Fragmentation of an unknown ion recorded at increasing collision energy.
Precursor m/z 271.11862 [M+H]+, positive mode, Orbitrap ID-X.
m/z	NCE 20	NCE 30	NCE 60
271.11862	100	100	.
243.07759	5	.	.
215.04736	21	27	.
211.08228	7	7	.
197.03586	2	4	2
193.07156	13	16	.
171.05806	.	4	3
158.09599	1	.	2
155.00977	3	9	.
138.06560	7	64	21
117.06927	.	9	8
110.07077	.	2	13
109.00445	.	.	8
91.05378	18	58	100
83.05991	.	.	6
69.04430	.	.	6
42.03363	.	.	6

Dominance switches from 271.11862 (C14H15N4O2+) to 91.05378 (C7H7+) across the collision energy range.
Question: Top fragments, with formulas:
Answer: 193.07156 C8H9N4O2+, 91.05378 C7H7+
Question: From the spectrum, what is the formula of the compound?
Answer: C14H14N4O2
Question: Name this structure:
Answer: 1-Benzyltheobromine
Question: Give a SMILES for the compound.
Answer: Cn1cnc2c1c(=O)n(Cc1ccccc1)c(=O)n2C
